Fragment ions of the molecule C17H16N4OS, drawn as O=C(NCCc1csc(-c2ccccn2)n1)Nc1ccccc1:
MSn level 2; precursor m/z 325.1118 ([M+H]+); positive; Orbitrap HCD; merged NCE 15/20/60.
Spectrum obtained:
strong (>30%): 189.048 206.075 232.054
medium (5-30%): 85.010 94.065 105.045 121.076 160.099 177.048 325.112
weak (<5%): 145.076 176.040
